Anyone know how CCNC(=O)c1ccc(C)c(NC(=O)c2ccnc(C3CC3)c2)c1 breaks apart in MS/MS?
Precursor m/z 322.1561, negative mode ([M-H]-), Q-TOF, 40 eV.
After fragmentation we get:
s [> 30 %]: 118.0659 [C8H8N-] / 132.0454 [C8H6NO-] / 203.0832 [C11H11N2O2-] / 304.1466 [C19H18N3O-] | m [5–30 %]: 232.1007 [C16H12N2-] / 233.1096 [C16H13N2-] / 276.1155 [C17H14N3O-] / 322.1566 [C19H20N3O2-]
